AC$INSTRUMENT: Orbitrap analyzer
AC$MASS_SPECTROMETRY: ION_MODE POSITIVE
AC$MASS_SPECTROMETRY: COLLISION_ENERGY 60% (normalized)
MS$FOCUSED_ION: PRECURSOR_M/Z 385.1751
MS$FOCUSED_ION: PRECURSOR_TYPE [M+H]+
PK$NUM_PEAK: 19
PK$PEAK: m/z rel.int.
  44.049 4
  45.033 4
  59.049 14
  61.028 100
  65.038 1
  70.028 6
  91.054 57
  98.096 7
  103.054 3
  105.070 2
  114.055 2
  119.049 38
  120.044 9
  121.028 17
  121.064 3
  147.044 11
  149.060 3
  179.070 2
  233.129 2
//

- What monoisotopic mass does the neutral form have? 384.1685
- Give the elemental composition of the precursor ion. C21H25N2O5+
- Fragment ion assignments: 121.028 C7H5O2+, 119.049 C8H7O+, 91.054 C7H7+, 61.028 C2H5O2+, 59.049 C3H7O+
- Fragment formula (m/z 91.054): C7H7+
- Interpret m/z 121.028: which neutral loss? C14H20N2O3
- Anyone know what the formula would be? C21H24N2O5
- Unsaturation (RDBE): 11
- What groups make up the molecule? amide; methoxy; benzene ring; morpholine
- Putative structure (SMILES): COCCOc1ccccc1C(=O)Nc1ccc(C(=O)N2CCOCC2)cc1
